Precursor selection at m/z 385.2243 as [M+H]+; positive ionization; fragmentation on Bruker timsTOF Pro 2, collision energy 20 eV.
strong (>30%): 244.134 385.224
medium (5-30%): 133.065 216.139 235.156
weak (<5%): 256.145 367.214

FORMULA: C21H28N4O3
SMILES: COCCn1ccc(NC(=O)C2CCCN(C(=O)c3cc(C)cc(C)c3)C2)n1
